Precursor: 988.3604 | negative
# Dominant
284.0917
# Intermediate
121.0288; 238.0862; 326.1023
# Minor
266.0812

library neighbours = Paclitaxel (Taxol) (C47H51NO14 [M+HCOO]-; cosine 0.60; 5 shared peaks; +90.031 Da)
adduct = [M+HCOO]-
formula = C50H57NO17
fragments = 284.0917 C16H14NO4-, 266.0812 C16H12NO3-, 238.0862 C15H12NO2-
class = Lipids and lipid-like molecules > Prenol lipids
smiles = CC(=O)OC12COC1CC(OC1OCC(O)C(O)C1O)C1(C)C(=O)C(O)C3=C(C)C(OC(=O)C(O)C(NC(=O)c4ccccc4)c4ccccc4)CC(O)(C(OC(=O)c4ccccc4)C21)C3(C)C
name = 10-Deacetyl-7-xylosyl Paclitaxel
reported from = Taxus cuspidata, Taxus baccata and others
instrument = Orbitrap ID-X
collision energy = NCE 20%
